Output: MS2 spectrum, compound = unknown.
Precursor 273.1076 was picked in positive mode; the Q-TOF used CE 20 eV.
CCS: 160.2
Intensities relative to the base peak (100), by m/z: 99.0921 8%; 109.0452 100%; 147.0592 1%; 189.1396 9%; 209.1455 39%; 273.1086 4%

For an [M+H]+ ion, the uncharged species has mass 273.1076 - 1.0073 = 272.1003 Da.
Considering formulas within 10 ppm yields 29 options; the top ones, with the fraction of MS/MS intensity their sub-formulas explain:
C20H13F +0.7 ppm, 64%
C10H11F3N6 +2.2 ppm, 69%
C12H17FN2O2S +3.1 ppm, 100%
C17H14F2O -3.5 ppm, 64%
C14H15F3O2 -7.7 ppm, 64%
Most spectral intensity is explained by C12H17FN2O2S; it sits at +3.1 ppm with RDBE 5.
Candidate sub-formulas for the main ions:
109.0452 C7H6F+, loss of C5H12N2O2S; fluorobenzyl
99.0921 C5H11N2+, loss of C7H7FO2S
Proposed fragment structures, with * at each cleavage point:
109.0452 *Cc1ccc(F)cc1
99.0921 *N1CCNC(C)C1
Answer: C12H17FN2O2S, c1cc(F)ccc1CS(=O)(=O)N1CCNC(C)C1
